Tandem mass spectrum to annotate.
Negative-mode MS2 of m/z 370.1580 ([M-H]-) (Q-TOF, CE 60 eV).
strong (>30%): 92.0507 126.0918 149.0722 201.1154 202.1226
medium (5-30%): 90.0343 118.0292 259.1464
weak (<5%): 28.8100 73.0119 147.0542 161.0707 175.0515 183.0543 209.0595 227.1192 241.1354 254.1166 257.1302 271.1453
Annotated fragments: 259.1464 C15H19N2O2-; 202.1226 C13H16NO-; 201.1154 C13H15NO-; 149.0722 C8H9N2O-; 126.0918 C7H12NO-; 118.0292 C7H4NO-; 92.0507 C6H6N-; 90.0343 C6H4N-
Fragment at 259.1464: C15H19N2O2-
Predicted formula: C20H25N3O2S
rdbe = 10
Key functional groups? amide; benzene ring; thiazole
Resolved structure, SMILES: Cc1ncc(CN(C)C(=O)c2cccc(NC(=O)C3CCCCC3)c2)s1
